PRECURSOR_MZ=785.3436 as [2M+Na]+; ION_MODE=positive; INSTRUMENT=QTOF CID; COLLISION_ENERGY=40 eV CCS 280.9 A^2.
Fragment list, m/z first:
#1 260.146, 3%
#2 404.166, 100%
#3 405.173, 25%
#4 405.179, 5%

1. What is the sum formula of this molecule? C18H22F3N5O
